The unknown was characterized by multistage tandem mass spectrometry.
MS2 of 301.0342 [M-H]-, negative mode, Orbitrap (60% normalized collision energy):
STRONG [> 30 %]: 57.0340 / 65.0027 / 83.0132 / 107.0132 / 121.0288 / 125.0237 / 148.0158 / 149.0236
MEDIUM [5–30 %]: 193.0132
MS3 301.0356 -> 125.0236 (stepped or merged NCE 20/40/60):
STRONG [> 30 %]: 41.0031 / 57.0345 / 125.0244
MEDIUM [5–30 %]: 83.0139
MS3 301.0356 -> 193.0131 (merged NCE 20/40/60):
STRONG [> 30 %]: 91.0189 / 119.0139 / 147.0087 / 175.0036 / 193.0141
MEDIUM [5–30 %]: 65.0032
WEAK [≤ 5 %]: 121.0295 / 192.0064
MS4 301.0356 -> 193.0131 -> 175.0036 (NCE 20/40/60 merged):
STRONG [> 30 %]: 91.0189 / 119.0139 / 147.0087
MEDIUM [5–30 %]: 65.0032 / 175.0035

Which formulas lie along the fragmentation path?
C15H9O7- -(C6H4O2)-> C9H5O5- -(H2O)-> C9H3O4-
formula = C15H10O7
smiles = O=c1c(O)c(-c2c(O)cccc2O)oc2cc(O)cc(O)c12
name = Viscidulin I
